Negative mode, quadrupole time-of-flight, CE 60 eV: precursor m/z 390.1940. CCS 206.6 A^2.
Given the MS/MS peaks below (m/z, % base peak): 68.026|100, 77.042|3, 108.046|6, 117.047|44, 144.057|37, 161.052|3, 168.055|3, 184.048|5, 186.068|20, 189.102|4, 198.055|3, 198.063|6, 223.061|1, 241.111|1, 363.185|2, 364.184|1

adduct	[M-H]-
neutral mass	391.2008
precursor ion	C22H24N5O2-
fragments	189.102 C11H13N2O-; 186.068 C10H8N3O-; 144.057 C8H6N3-; 117.047 C7H5N2-; 108.046 C6H6NO-; 68.026 C2H2N3-
formula	C22H25N5O2
rdbe	13
groups	amide, alcohol, tertiary amine, benzene ring, piperidine
smiles	OCC1CN(Cc2ccccc2)CCC1NC(=O)c1cccc(-n2cncn2)c1
